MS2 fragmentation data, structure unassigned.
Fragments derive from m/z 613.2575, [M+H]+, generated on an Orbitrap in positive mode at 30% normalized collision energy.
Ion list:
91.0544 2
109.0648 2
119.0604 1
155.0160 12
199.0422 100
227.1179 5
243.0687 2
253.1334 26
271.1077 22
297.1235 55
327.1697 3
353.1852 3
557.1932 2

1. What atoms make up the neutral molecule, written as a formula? C32H40N2O8S
2. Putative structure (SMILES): Cc1ccc(S(=O)(=O)OCCOCCOCCOc2ccc(C=Cc3ccc(N(C)C(=O)OC(C)(C)C)cc3)cn2)cc1
